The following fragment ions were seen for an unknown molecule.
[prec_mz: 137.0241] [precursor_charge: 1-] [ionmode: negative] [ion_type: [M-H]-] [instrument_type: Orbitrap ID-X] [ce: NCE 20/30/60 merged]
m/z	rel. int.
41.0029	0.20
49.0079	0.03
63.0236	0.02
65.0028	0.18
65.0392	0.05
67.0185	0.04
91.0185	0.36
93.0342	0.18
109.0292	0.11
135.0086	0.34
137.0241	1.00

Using [M-H]-, the arithmetic 137.0241 + 1.0073 gives 138.0314 Da for M.
My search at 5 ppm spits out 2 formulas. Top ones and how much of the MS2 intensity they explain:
C5H8F2S -0.7 ppm, 26%
C7H6O3 -2.3 ppm, 100%
Note: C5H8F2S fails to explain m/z 91.0185, but C7H6O3 accounts for it as C6H3O-.
In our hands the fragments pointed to C7H6O3: -2.3 ppm, RDBE 5.
Subformula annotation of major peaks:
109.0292 C6H5O2-, loss of carbon monoxide (CO)
93.0342 C6H5O-, loss of CO2
91.0185 C6H3O-, loss of CH2O2
65.0392 C5H5-, loss of C2O3
Bond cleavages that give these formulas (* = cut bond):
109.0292 *c1ccc(O)cc1O
Predicted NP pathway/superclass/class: Shikimates and Phenylpropanoids / Phenolic acids (C6-C1)
Spectrum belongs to 2,4-DIHYDROXYBENZALDEHYDE (C7H6O3); structure given as c1(O)cc(O)ccc1C=O.
